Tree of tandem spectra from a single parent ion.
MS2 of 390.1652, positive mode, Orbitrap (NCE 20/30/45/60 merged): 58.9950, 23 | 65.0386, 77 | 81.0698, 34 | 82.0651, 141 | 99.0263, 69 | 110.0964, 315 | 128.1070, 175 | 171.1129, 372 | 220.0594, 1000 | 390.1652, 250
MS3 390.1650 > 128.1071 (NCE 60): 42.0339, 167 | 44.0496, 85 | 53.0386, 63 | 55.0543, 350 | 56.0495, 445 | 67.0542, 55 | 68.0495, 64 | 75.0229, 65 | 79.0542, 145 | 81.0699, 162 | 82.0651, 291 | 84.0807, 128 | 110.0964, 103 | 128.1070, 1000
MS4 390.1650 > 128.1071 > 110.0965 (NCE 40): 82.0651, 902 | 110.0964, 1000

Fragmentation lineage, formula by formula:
C20H25FN3O2S+ -(C13H11FN2OS)-> C7H14NO+ -(H2O)-> C7H12N+
- The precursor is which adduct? [M+H]+
- Top-ranked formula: C20H24FN3O2S
- Putative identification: Ibiglustat
- 2D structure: CC(C)(NC(=O)OC1CN2CCC1CC2)c1csc(-c2ccc(F)cc2)n1
